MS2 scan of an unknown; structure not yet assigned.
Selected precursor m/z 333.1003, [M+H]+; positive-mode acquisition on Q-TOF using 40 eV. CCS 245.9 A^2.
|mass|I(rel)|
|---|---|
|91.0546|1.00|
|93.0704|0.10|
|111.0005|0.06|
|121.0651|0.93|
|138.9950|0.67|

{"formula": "C17H17ClN2O3", "smiles": "c1cccc(Cl)c1C(=O)NCC(=O)NCc1ccccc1OC"}
